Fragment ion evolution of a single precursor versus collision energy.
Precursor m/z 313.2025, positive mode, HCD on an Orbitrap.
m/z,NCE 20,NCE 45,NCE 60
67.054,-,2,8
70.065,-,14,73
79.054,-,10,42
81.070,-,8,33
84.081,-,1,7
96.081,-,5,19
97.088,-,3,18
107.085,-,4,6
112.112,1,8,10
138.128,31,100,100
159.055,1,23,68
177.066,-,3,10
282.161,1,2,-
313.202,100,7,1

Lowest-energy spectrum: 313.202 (C18H25N4O+) on top. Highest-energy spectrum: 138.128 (C9H16N+) on top.
ADDUCT	[M+H]+
FRAGMENTS	159.055 C9H7N2O+, 138.128 C9H16N+, 112.112 C7H14N+, 97.088 C6H11N+, 96.081 C6H10N+, 81.070 C6H9+, 79.054 C6H7+, 70.065 C4H8N+
FORMULA	C18H24N4O
CLASS	Organoheterocyclic compounds > Benzopyrazoles > Indazoles
SMILES	CN1C2CCCC1CC(NC(=O)c1nn(C)c3ccccc13)C2
NAME	granisetron
